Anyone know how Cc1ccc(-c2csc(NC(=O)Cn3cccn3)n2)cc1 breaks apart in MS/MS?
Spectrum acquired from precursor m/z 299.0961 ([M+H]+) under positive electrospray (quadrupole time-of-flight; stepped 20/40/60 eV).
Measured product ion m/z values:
strong (>30%): 81.0450 [C4H5N2+] 191.0643 [C10H11N2S+] 299.0968 [C15H15N4OS+]
medium (5-30%): 105.0702 109.0400 [C5H5N2O+] 115.0546 134.0189 149.0425 176.0536 [C10H10NS+] 193.0615 203.0643 [C11H11N2S+] 231.0595 [C12H11N2OS+]
weak (<5%): 116.0616 117.0675 132.0807 147.0272 148.0346 149.0291 161.0416 164.0531
CCS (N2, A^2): 169.4
